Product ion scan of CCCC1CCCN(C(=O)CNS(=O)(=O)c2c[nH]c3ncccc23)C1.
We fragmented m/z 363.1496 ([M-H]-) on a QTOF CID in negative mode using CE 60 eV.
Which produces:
117.0454 = 100 C7H5N2-, 116.0374 = 18, 115.0299 = 5 C7H3N2-, 132.0326 = 4
